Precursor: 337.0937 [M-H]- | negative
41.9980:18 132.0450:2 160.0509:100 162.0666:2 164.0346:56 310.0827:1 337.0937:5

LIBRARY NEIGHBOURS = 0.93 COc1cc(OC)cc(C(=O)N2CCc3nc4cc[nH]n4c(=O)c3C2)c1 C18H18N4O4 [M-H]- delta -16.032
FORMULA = C17H14N4O4
DIAGNOSTIC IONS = 41.9980 = cyanate
GROUPS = amide; benzene ring; pyrazole; pyrimidine
SMILES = O=C(c1ccc2c(c1)OCO2)N1CCc2nc3cc[nH]n3c(=O)c2C1
INSTRUMENT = Orbitrap ID-X
COLLISION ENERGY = NCE 45%
